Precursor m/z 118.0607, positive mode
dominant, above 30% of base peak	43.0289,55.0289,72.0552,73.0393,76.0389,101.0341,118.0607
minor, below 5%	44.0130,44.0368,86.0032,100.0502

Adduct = [M+H]+
Formula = C3H7N3O2
Fragments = 101.0341 C3H5N2O2+; 73.0393 C2H5N2O+; 72.0552 C2H6N3+; 55.0289 C2H3N2+; 44.0368 CH4N2+; 43.0289 CH3N2+
Smiles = NC(N)=NCC(=O)O
Name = glycocyamine
Reported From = Homo sapiens
Instrument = Orbitrap ID-X, MSn scans merged into one pseudo-MS2
Collision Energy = NCE 20/30/40/60 merged
